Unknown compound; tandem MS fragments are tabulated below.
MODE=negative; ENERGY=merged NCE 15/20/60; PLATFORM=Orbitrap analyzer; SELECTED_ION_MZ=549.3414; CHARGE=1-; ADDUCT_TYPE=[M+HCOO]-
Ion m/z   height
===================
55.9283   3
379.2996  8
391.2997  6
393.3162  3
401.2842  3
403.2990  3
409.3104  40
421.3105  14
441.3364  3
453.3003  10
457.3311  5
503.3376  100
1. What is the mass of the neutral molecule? 504.3451
2. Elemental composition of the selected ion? C31H49O8-
3. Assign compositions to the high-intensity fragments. 503.3376 C30H47O6-, 453.3003 C29H41O4-, 421.3105 C29H41O2-, 409.3104 C28H41O2-, 379.2996 C27H39O-
4. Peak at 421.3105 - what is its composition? C29H41O2-
5. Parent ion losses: CH2O2 (formic acid from the adduct) to 503.3376
6. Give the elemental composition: C30H48O6
7. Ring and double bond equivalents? 7
8. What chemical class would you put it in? Triterpenoids
9. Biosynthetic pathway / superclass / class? Terpenoids / Triterpenoids
10. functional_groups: carboxylic acid, alcohol
11. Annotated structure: CC1(C)CCC2(C(=O)O)CCC3(C)C(=CCC4C5(C)CC(O)C(O)C(C)(CO)C5CCC43C)C2C1O
12. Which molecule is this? arjungenin
13. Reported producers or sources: Vochysia divergens, Terminalia engleri, Terminalia chebula, Terminalia arjuna and others
